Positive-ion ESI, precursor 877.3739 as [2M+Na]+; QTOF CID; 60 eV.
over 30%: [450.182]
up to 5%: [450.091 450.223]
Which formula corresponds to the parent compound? C23H29N3O3S
Assign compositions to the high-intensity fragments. 450.182 C23H29N3NaO3S+
